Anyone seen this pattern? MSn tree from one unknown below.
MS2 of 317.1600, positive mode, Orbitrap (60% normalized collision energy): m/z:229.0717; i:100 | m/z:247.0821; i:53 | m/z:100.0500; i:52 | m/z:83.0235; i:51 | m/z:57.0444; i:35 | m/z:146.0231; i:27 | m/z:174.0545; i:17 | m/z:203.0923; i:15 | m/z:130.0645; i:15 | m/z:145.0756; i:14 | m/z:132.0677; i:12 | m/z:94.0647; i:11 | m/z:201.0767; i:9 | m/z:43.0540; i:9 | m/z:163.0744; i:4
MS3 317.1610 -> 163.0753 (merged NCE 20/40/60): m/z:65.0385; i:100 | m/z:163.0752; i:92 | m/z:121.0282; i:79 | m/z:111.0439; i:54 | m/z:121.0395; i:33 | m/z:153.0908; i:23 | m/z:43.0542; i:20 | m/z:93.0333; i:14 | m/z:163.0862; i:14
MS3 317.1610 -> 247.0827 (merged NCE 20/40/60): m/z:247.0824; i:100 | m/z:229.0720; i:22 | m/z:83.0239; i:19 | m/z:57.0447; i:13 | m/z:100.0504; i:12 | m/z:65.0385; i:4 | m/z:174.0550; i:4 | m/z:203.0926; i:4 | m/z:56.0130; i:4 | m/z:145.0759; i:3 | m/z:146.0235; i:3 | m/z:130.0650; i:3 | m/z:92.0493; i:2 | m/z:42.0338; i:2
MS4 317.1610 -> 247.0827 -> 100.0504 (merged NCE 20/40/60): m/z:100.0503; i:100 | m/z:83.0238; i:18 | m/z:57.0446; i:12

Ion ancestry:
C16H21N4O3+ -(C6H10N4O)-> C10H11O2+
C16H21N4O3+ -(C5H10)-> C11H11N4O3+
- Ion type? [M+H]+
- Write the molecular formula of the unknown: C16H20N4O3
- Inferred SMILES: CCCCCOC(=O)c1ccc(Nc2nc(=O)[nH]nc2C)cc1
